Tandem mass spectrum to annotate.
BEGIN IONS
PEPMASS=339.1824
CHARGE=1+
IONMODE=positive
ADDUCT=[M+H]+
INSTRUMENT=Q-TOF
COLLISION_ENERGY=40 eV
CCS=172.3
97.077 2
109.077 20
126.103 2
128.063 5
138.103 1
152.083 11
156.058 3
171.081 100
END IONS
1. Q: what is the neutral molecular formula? C19H22N4O2
2. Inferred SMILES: COc1ccc2cc(CNC(=O)NCCc3ccnn3C)ccc2c1
